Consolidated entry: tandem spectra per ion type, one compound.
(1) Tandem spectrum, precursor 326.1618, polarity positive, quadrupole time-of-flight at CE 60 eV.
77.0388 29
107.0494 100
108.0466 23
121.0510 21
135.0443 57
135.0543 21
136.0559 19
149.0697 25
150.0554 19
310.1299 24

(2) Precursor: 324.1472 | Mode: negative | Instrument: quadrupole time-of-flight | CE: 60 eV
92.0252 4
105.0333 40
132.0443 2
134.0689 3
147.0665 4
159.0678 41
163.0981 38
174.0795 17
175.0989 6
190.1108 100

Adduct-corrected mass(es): 325.1545 from 326.1618 as [M+H]+, 325.1545 from 324.1472 as [M-H]-.
Best-fit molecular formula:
C17H19N5O2
Interpreted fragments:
from the [M+H]+ precursor, 310.1299 C16H16N5O2+, 135.0443 C8H7O2+, 121.0510 C5H5N4+, 107.0494 C7H7O+, 77.0388 C6H5+
Translate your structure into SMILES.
CC(C)(C)c1nnc2ccc(NCc3ccc(C(=O)O)cc3)nn12
